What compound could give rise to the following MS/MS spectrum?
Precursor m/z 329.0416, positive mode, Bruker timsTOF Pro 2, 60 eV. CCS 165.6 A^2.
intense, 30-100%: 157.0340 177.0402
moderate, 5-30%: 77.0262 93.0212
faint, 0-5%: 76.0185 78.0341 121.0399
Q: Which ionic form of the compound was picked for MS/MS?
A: [M+H]+
Q: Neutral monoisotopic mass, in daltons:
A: 328.0341
Q: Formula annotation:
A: C10H11F3N2O5S
Q: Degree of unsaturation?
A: 5
Q: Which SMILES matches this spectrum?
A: CC(NS(=O)(=O)c1ccc(OCC(F)(F)F)nc1)C(=O)O
